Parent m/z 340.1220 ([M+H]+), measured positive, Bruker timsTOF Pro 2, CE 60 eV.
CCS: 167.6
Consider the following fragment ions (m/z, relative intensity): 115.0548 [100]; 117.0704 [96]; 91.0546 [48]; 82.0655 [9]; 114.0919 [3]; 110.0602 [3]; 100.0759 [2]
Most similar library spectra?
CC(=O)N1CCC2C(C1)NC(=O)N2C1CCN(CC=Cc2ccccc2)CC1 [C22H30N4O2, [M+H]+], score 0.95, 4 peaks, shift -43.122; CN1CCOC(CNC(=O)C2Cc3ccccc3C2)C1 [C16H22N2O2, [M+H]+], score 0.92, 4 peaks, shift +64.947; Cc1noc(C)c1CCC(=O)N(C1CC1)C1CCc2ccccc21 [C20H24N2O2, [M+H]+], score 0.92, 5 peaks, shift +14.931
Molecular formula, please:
C16H21NO5S
Peak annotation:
117.0704 C9H9+; 115.0548 C9H7+; 91.0546 C7H7+; 82.0655 C5H8N+
Compute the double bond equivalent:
7
Top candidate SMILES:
COC1(C(=O)O)CCCN(S(=O)(=O)C2Cc3ccccc3C2)C1
